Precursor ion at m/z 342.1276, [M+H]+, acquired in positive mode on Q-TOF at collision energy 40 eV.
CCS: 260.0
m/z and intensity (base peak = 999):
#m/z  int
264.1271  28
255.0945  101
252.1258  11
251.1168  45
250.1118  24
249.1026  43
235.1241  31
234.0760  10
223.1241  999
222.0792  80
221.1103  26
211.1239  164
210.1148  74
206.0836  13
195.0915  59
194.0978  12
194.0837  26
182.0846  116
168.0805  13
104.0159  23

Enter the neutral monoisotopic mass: 341.1198. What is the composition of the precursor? C18H20N3O2S+. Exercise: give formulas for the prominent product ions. 255.0945 C15H15N2S+, 251.1168 C16H15N2O+, 223.1241 C15H15N2+, 222.0792 C14H10N2O+, 211.1239 C14H15N2+, 210.1148 C14H14N2+, 195.0915 C13H11N2+, 182.0846 C12H10N2+. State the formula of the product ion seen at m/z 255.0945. C15H15N2S+. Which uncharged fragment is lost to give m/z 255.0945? C3H5NO2. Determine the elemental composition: C18H19N3O2S. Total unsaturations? 11. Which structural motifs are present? amide, thioether, benzene ring, indole. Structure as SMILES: CCn1c2ccccc2c2cc(NC(=O)CSCC(N)=O)ccc21.
